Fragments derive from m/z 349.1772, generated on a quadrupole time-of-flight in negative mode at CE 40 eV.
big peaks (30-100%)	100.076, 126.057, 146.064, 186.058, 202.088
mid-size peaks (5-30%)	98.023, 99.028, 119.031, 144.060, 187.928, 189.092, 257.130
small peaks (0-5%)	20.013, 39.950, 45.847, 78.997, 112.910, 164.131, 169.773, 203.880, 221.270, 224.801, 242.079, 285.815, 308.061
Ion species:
[M+CH3COO]-
If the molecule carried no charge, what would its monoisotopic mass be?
290.1630
From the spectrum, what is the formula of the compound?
C16H22N2O3
Lost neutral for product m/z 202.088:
C6H13NO3
Annotated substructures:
amide; methoxy; pyridine; piperidine
SMILES:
COc1ccc(C(=O)N2CCC(OCC3CC3)CC2)cn1
